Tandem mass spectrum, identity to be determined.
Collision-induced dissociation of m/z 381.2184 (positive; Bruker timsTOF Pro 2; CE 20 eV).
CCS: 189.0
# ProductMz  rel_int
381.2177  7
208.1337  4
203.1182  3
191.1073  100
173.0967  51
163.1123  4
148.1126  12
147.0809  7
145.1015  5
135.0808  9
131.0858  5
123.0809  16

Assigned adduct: [M+H]+. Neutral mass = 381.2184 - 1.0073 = 380.2111 Da.
Candidate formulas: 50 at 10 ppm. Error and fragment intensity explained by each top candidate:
C20H29FN2O4 0.0 ppm, 100%
C23H28N2O3 +3.0 ppm, 100%
C17H29N6O2P +5.7 ppm, 100%
Coverage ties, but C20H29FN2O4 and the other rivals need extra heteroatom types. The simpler C23H28N2O3 is right (+3.0 ppm; RDBE 11).
Subformula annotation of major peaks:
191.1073 C12H15O2+, loss of C11H14N2O
173.0967 C12H13O+, loss of C11H16N2O2
148.1126 C10H14N+, loss of C13H15NO3
147.0809 C10H11O+, loss of C13H18N2O2
145.1015 C11H13+, loss of C12H16N2O3
135.0808 C9H11O+, loss of C14H18N2O2
123.0809 C8H11O+, loss of C15H18N2O2
Pieces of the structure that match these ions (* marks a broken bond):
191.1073 *Cc1ccc(C)cc1OC1CCOC1
148.1126 *NC1(C)Cc2ccccc2C1
123.0809 *Cc1ccc(C)cc1O*
So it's O=C(NCc1ccc(C)cc1OC1CCOC1)NC1(C)Cc2ccccc2C1, which fits C23H28N2O3.
